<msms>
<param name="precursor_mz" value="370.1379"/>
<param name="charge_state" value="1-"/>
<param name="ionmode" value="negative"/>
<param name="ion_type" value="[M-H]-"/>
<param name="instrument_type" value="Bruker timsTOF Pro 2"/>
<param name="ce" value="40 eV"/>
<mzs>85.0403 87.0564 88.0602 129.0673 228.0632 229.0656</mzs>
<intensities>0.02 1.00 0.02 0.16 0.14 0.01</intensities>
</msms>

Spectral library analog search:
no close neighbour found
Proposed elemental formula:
C20H19F2N3O2
Compute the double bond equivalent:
12
Enter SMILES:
CNC(=O)CNC(=O)CCc1c(-c2ccc(F)cc2)[nH]c2ccc(F)cc12
Best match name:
3-[5-fluoro-2-(4-fluorophenyl)-1H-indol-3-yl]-N-[(methylcarbamoyl)methyl]propanamide
